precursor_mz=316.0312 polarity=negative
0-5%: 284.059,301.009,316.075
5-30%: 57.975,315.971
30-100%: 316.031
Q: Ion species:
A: [M-H]-
Q: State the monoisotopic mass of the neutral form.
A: 317.0390
Q: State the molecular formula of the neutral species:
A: C15H12ClN3OS
Q: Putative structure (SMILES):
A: COc1ccc(Cl)cc1-c1n[nH]c(=S)n1-c1ccccc1
Q: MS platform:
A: Orbitrap ID-X
Q: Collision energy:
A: NCE 20
